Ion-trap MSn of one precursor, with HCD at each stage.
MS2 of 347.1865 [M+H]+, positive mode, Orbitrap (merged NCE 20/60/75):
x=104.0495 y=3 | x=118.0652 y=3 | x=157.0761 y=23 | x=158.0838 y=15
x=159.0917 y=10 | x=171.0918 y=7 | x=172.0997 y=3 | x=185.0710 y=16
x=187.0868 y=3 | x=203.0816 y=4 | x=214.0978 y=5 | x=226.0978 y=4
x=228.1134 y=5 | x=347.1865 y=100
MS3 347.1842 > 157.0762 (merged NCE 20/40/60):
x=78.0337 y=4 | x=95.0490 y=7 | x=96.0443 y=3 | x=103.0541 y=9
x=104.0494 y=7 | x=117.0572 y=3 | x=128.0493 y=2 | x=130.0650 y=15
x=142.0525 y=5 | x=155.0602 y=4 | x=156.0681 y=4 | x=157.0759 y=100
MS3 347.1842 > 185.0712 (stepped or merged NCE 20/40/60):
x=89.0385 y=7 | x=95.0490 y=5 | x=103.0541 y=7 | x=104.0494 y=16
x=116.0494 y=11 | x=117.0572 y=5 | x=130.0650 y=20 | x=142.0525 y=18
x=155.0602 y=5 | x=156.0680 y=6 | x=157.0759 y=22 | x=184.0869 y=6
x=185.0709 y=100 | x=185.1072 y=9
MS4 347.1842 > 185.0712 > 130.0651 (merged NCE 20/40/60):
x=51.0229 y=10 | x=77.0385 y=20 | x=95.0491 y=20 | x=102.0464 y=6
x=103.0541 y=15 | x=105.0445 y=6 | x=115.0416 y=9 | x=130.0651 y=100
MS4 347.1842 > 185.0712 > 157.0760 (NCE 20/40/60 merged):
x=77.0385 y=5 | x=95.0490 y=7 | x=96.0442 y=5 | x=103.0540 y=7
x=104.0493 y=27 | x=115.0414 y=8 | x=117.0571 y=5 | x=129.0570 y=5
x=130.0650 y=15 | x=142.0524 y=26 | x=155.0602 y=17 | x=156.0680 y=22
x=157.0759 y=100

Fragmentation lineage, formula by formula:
C21H23N4O+ -(C11H14N2O)-> C10H9N2+
C21H23N4O+ -(C10H14N2)-> C11H9N2O+ -(C2HNO)-> C9H8N+
C21H23N4O+ -(C10H14N2)-> C11H9N2O+ -(CO)-> C10H9N2+
Formula	C21H22N4O
Smiles	Cn1cc(-c2ccncc2)cc1C(=O)N1CCN(c2ccccc2)CC1
